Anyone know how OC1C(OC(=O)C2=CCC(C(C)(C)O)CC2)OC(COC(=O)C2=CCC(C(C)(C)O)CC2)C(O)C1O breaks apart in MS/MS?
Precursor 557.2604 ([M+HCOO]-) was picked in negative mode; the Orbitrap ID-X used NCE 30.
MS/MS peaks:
strong (>30%): 44.9978 183.1023
medium (5-30%): 167.0712 197.1181 225.1126
